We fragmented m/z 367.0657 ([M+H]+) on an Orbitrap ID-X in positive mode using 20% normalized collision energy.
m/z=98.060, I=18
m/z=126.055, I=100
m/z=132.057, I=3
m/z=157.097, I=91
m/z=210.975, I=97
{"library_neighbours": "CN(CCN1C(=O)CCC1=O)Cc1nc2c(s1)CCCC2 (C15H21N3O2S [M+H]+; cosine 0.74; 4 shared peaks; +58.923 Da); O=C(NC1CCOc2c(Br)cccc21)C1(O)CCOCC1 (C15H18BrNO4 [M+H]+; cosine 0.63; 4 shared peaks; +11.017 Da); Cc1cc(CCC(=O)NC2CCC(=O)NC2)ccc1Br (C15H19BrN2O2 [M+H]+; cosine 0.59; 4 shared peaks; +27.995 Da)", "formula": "C16H19BrN2O3", "precursor_ion": "C16H20BrN2O3+", "fragments": "210.975 C9H8BrO+, 157.097 C7H13N2O2+, 126.055 C6H8NO2+, 98.060 C5H8NO+", "rdbe": "8", "groups": "amide; lactam; benzene ring; aryl bromide", "smiles": "CN(C(=O)CN1CCCC1=O)C1CCOc2ccc(Br)cc21"}
